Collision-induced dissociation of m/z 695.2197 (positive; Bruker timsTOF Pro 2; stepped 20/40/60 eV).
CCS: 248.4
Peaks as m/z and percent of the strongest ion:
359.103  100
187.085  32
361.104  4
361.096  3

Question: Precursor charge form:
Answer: [2M+Na]+
Question: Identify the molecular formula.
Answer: C16H20N2O4S
Question: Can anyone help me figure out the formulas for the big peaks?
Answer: 359.103 C16H20N2NaO4S+; 187.085 C9H12N2NaO+
Question: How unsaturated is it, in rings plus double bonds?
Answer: 8
Question: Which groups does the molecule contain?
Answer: carboxylic acid, amide, thioether, benzene ring
Question: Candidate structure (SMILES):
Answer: CC(=O)Nc1cc(NC(=O)CC2(C(=O)O)CCSC2)ccc1C
